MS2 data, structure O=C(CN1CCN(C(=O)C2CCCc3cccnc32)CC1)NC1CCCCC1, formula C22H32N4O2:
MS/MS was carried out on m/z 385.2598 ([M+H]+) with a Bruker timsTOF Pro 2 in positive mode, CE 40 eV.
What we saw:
(132.0816,1000) [C9H10N+],(99.0927,824) [C5H11N2+],(226.1924,696) [C12H24N3O+],(160.0767,687) [C10H10NO+],(203.1188,350) [C12H15N2O+],(258.1613,216) [C15H20N3O+],(229.1346,107) [C14H17N2O+],(117.0581,99) [C8H7N+],(385.2612,79) [C22H33N4O2+],(183.1500,25) [C10H19N2O+],(130.0659,22) [C9H8N+]
Ion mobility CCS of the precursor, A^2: 196.2
